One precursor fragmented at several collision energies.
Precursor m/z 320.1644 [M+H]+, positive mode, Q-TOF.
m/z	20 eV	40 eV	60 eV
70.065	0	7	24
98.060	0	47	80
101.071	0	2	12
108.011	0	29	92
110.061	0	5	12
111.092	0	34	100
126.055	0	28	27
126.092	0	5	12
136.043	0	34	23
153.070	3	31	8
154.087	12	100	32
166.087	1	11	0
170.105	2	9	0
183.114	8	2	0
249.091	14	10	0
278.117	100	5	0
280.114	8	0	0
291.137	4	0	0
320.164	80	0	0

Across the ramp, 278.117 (C10H20N3O4S+) is the base peak at the low end and 111.092 (C6H11N2+) at the high end.
1. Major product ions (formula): 278.117 C10H20N3O4S+; 249.091 C9H17N2O4S+; 166.087 C9H12NO2+; 154.087 C8H12NO2+; 136.043 C4H10NO2S+; 126.092 C7H12NO+; 126.055 C6H8NO2+; 111.092 C6H11N2+
2. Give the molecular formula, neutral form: C13H25N3O4S
3. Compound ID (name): 6-oxo-N-{3-[N-(propan-2-yl)methanesulfonamido]propyl}piperidine-3-carboxamide
4. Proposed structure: CS(=O)(=O)N(CCCNC(=O)C1CCC(=O)NC1)C(C)C
